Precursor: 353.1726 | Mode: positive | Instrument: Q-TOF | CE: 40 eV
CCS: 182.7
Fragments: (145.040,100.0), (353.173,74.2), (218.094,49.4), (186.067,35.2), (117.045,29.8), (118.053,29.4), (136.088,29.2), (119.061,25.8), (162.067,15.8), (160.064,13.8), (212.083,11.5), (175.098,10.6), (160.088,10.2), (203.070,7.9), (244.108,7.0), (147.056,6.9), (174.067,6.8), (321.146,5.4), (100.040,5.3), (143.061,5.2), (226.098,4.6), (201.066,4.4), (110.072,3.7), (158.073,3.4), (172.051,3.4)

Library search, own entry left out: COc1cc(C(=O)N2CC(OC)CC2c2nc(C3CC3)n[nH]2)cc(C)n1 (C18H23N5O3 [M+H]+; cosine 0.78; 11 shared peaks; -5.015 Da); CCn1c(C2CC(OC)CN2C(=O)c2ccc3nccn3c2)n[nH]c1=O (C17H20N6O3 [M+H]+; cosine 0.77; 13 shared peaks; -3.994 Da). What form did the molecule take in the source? [M+H]+. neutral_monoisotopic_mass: 352.1648. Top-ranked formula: C18H20N6O2. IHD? 12. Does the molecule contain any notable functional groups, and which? amide, methoxy, pyridine, pyrrolidine, imidazole. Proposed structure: n1ccn2c(C(=O)N3CC(OC)CC3c3nc(C4CC4)n[nH]3)cccc12.
